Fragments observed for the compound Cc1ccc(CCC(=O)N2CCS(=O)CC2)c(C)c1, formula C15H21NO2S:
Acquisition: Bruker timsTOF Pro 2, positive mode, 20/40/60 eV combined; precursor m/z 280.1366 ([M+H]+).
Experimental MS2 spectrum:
119.086 100.0
120.048 80.4
280.137 23.0
91.055 14.8
133.102 11.7
102.038 6.9
117.071 6.7
204.139 3.5
